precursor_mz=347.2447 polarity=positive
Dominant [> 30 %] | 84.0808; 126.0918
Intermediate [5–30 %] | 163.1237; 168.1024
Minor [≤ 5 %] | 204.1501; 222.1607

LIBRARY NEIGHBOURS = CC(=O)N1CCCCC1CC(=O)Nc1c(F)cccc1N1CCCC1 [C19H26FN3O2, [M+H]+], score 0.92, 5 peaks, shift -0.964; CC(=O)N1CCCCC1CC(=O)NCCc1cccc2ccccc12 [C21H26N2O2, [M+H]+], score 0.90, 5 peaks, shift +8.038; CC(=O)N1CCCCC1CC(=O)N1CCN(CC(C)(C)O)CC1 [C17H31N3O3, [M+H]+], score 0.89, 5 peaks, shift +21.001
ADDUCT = [M+H]+
FORMULA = C19H30N4O2
FRAGMENTS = 168.1024 C9H14NO2+; 163.1237 C10H15N2+; 126.0918 C7H12NO+; 84.0808 C5H10N+
DIAGNOSTIC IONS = 84.0808 = tetrahydropyridinium (piperidine type)
GROUPS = amide, piperidine, pyrrolidine, pyrazole
SMILES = CC(=O)N1CCCCC1CC(=O)N1CCCC1c1c(C)nn(C)c1C
INSTRUMENT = Bruker timsTOF Pro 2
COLLISION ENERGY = 40 eV
CCS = 179.7
